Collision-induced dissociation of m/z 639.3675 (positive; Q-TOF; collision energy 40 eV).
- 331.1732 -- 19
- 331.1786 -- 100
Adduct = [2M+Na]+
Formula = C17H25FN2O2
